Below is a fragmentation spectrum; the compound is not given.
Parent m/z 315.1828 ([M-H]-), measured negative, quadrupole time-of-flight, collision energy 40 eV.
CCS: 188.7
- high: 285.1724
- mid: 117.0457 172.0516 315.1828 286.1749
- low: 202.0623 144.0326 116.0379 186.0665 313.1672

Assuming [M-H]-, subtracting the adduct gives 315.1828 + 1.0073 = 316.1901 Da for the neutral.
10 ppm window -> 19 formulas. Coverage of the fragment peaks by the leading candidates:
C17H24N4O2 +0.5 ppm, 96%
C15H29N2O3P -4.8 ppm, 77%
C10H21FN10O +5.4 ppm, 85%
Highest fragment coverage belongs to C17H24N4O2, which deviates by +0.5 ppm and has RDBE 8.
Fragment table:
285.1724 C16H21N4O-, loss of formaldehyde (CH2O)
202.0623 C10H8N3O2-, loss of C7H15N
172.0516 C9H6N3O-, loss of C8H17NO
117.0457 C7H5N2-, loss of C10H18N2O2
This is N-[2-(3,3-dimethylpyrrolidin-1-yl)ethyl]-2-(hydroxymethyl)-1H-1,3-benzodiazole-5-carboxamide (C17H24N4O2): CC1(C)CCN(CCNC(=O)c2ccc3[nH]c(CO)nc3c2)C1
